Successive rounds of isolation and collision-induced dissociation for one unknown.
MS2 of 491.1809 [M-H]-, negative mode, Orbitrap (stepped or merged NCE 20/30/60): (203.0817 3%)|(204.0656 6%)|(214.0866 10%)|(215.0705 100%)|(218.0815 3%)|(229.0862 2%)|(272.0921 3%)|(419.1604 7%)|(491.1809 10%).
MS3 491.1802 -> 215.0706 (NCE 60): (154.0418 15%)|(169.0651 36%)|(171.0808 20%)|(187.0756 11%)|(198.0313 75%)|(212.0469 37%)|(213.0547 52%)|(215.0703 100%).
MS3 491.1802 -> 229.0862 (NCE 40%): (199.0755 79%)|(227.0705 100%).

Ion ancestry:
C27H27N2O7- -(C14H16N2O4)-> C13H11O3-
C27H27N2O7- -(C13H14N2O4)-> C14H13O3-
formula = C27H28N2O7
name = EiM07-17364
smiles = Cc1c(OCC(=O)NC(Cc2ccccc2)C(=O)NCCC(=O)O)ccc2c3c(c(=O)oc12)CCC3
